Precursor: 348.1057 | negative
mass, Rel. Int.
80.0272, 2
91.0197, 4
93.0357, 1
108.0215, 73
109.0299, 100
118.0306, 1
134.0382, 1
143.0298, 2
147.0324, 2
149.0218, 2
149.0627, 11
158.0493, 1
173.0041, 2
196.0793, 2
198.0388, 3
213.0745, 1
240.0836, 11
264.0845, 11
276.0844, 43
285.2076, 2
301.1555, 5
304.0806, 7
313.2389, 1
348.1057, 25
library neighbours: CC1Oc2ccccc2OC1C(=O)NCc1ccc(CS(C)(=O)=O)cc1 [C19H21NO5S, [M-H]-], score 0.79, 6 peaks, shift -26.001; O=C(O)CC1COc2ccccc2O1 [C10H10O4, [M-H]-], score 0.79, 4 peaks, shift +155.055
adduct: [M-H]-
candidate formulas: C9H19F3N5O4P (+0.9 ppm), C18H17F2NO4 (+1.2 ppm), C13H20F5NO2S (-1.5 ppm), C9H16F5N7S (+6.2 ppm), C16H19N3O4S (+9.6 ppm); 82 CHNOPSFCl formulas within 10 ppm
formula: C18H17F2NO4
precursor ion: C18H16F2NO4-
smiles: c12ccccc1OC(C(=O)NCc1ccc(OC(F)F)cc1)C(C)O2
instrument: Bruker timsTOF Pro 2
collision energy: 20/40/60 eV combined
ccs: 193.8
